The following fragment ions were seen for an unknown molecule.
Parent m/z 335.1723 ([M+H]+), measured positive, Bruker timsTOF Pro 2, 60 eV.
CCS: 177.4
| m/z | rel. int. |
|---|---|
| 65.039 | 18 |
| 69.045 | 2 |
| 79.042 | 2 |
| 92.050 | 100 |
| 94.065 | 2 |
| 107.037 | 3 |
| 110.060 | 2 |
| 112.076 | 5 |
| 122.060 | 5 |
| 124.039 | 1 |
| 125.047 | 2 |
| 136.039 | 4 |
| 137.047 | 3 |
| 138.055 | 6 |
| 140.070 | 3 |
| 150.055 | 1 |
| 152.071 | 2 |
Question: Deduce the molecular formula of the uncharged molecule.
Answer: C16H22N4O4
Question: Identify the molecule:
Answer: (2R,6R)-4-[(3,4-dimethoxypyridin-2-yl)methyl]-2-methyl-6-(3-methyl-1,2,4-oxadiazol-5-yl)morpholine
Question: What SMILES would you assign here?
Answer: COc1ccnc(CN2CC(C)OC(c3nc(C)no3)C2)c1OC
